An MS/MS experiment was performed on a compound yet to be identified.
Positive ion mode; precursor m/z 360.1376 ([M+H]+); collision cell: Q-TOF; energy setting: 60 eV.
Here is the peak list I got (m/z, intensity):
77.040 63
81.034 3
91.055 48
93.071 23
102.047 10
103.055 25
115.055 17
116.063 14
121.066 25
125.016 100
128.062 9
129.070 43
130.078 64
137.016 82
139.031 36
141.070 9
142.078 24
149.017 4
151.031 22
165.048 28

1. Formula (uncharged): C20H22ClNO3
2. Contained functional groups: amide, benzene ring, furan, aryl chloride
3. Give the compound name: 5-[4-(4-chlorophenyl)oxane-4-carbonyl]-4H,5H,6H,7H,8H-furo[3,2-c]azepine
4. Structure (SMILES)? O=C(N1CCCc2occc2C1)C1(c2ccc(Cl)cc2)CCOCC1
